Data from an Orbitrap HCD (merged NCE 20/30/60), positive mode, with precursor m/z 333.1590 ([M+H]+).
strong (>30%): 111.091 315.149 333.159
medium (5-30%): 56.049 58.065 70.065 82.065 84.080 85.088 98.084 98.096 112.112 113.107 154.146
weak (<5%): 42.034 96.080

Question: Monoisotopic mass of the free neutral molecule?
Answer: 332.1518
Question: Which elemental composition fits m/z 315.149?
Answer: C13H23N4O3S+
Question: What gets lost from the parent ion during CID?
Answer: H2O (water) to 315.149
Question: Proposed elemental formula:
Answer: C13H24N4O4S
Question: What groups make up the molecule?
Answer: alcohol, tertiary amine, sulfonamide, piperazine
Question: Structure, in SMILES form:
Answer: Nc1noc(C)c1S(=O)(=O)N1CCN(CC(C)(C)O)C(C)C1
